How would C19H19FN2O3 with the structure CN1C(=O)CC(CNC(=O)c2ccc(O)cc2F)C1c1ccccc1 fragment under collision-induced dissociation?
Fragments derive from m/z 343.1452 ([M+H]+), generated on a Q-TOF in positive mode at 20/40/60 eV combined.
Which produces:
m/z, int [%]
83.0295, 11
91.0544, 11
105.0703, 12
111.0243, 6
117.0701, 3
131.0858, 5
139.0194, 100
176.1075, 42
188.1076, 8
205.1339, 22
343.1457, 19
CCS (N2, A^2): 181.4
